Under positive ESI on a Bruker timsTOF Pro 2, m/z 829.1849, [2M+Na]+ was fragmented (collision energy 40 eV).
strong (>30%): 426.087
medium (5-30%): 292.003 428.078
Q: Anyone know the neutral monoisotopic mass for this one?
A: 403.0967
Q: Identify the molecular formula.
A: C19H19Cl2N5O
